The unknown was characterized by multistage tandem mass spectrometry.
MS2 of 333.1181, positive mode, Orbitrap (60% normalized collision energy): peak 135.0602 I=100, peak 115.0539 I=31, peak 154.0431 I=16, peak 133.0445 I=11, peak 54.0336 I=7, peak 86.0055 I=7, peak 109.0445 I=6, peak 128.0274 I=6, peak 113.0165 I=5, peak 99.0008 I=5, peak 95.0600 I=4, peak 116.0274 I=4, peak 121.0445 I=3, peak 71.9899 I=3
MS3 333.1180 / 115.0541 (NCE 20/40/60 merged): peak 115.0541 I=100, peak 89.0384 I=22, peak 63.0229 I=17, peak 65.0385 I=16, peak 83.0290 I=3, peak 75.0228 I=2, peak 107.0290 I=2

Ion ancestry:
C16H18FN4OS+, minus C7H11FN4OS gives C9H7+
Adduct	[M+H]+
Formula	C16H17FN4OS
Smiles	Cc1nnc(N2CC(NC(=O)C3(c4ccc(F)cc4)CC3)C2)s1
